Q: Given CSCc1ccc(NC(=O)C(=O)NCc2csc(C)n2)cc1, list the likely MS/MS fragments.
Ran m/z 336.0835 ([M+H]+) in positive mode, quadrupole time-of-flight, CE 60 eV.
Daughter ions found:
70.9958 = 58; 77.0392 = 9 "C6H5+"; 89.0394 = 8 "C7H5+"; 90.0471 = 3 "C7H6+"; 104.0499 = 7 "C7H6N+"; 106.0657 = 26 "C7H8N+"; 112.0223 = 100 "C5H6NS+"; 125.0424 = 6 "C7H9S+"; 132.0451 = 44 "C8H6NO+"; 136.0220 = 3 "C7H6NS+"; 137.0292 = 3 "C7H7NS+"; 201.0607 = 3
